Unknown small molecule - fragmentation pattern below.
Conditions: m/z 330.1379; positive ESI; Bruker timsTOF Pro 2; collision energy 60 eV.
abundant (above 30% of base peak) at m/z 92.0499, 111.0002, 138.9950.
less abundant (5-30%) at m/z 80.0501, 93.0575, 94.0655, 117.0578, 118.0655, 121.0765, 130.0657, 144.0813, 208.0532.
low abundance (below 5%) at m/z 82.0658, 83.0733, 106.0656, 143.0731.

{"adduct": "[M+H]+", "neutral_mass": "329.1295", "precursor_ion": "C18H21ClN3O+", "fragments": "208.0532 C11H11ClNO+, 144.0813 C10H10N+, 138.9950 C7H4ClO+, 121.0765 C7H9N2+, 117.0578 C8H7N+, 111.0002 C6H4Cl+, 93.0575 C6H7N+, 92.0499 C6H6N+", "formula": "C18H20ClN3O", "rdbe": "10", "groups": "amide; tertiary amine; benzene ring; pyridine; piperidine; aryl chloride", "smiles": "O=C(NC1CCN(Cc2ccccn2)CC1)c1cccc(Cl)c1"}
